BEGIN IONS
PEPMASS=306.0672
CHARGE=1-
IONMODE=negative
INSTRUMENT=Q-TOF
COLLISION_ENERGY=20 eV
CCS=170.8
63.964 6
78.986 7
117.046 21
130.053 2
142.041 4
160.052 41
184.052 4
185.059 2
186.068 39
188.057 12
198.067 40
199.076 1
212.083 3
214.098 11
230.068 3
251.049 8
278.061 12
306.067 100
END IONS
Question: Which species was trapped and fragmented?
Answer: [M-H]-
Question: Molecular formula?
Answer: C12H13N5O3S
Question: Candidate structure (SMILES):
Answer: O=C(NC1CCS(=O)(=O)C1)c1cccc(-n2cnnn2)c1
